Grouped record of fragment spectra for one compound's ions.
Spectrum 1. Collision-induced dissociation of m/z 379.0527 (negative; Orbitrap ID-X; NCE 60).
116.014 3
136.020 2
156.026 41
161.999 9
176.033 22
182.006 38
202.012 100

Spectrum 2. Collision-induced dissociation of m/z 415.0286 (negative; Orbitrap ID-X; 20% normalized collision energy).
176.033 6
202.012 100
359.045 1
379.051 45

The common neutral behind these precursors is 380.0600 from 379.0527 as [M-H]-; 380.0592 from 415.0286 as [M+Cl]-.
- Molecular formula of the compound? C15H10F6N2O3
- Product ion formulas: from the [M-H]- precursor, 182.006 C8H2F2NO2-, 176.033 C7H5F3NO-, 161.999 C8HFNO2-, 156.026 C7H4F2NO-
- Annotated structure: O=C(Nc1cc(C(F)(F)F)ccc1O)Nc1cc(C(F)(F)F)ccc1O
